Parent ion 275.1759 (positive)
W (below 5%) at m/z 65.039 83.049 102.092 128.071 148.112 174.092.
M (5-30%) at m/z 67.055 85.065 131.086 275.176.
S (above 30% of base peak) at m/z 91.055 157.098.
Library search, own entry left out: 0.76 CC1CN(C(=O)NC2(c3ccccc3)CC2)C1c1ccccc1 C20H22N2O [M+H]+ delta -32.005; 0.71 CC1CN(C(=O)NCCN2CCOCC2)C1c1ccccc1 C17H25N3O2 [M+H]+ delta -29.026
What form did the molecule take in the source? [M+H]+
Possible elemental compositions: C9H22N8S (-0.7 ppm), C16H22N2O2 (+1.8 ppm), C11H23ClN6 (+4.9 ppm), C11H22F4N2O (+6.6 ppm), C9H19FN8O (+7.4 ppm); 8 CHNOPSFCl formulas within 10 ppm
Top-ranked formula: C16H22N2O2
Fragment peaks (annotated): 157.098 C7H13N2O2+; 131.086 C10H11+; 91.055 C7H7+
List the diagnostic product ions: 91.055 = benzyl/tropylium
Compound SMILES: CC1CN(C(=O)NC2CCCOC2)C1c1ccccc1
Instrument: Bruker timsTOF Pro 2
Energy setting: stepped 20/40/60 eV
Collision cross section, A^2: 162.8
